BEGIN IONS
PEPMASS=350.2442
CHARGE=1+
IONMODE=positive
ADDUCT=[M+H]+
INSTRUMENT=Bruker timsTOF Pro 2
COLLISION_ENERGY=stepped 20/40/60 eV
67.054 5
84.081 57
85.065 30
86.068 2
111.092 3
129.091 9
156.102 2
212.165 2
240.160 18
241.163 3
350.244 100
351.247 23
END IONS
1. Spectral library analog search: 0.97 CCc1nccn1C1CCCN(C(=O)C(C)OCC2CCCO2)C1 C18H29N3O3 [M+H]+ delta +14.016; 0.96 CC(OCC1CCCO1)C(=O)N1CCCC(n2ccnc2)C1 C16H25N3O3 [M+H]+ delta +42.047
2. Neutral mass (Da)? 349.2365
3. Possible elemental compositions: C12H31N9OS (-0.9 ppm), C19H31N3O3 (+1.1 ppm), C17H33F2N3S (+1.7 ppm), C16H32FN3O4 (-2.2 ppm), C12H28FN9O2 (+5.5 ppm); 16 CHNOPSFCl formulas within 10 ppm
4. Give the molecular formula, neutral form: C19H31N3O3
5. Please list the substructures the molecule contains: amide; piperidine; imidazole
6. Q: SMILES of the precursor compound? CC(OCC1CCCO1)C(=O)N1CCCC(n2ccnc2C(C)C)C1
